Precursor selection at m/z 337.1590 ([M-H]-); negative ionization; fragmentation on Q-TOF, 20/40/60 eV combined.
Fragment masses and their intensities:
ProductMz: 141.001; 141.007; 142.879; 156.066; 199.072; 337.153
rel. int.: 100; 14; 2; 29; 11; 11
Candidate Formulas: C17H26N2O3S (-0.4 ppm), C16H28ClFO4 (+0.8 ppm), C17H23F5O (-1.9 ppm), C17H24ClFN4 (-3.2 ppm); 43 CHNOPSFCl formulas within 10 ppm
Formula: C17H26N2O3S
Fragments: 141.001 C6H5O2S-
Smiles: c1ccc(S(=O)(=O)CCCNC(=O)N2CCCC(CC)C2)cc1
Name: N-[3-(benzenesulfonyl)propyl]-3-ethylpiperidine-1-carboxamide
